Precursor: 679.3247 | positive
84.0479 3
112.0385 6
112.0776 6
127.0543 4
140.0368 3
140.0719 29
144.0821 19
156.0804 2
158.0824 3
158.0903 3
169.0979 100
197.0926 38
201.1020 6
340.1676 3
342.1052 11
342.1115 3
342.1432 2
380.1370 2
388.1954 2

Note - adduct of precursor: [2M+H]+
Empirical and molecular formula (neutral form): C19H21N3O3
Output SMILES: CCN1CC(C(=O)NCC(=O)Nc2cccc3ccccc23)CC1=O
Which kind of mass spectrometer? Bruker timsTOF Pro 2
Collision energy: 60 eV
CCS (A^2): 237.8
